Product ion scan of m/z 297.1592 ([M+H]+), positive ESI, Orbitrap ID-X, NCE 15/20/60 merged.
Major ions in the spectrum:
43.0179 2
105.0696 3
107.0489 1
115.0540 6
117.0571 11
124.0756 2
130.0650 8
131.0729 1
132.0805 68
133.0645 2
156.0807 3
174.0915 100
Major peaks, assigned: 174.0915 C11H12NO+, 132.0805 C9H10N+, 130.0650 C9H8N+, 117.0571 C8H7N+, 115.0540 C9H7+. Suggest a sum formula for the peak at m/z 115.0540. C9H7+. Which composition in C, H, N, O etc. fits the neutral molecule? C18H20N2O2. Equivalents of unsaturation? 10. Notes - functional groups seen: amide; phenol; secondary amine; benzene ring. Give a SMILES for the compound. CC(=O)N1CCC(NCc2cccc(O)c2)c2ccccc21.
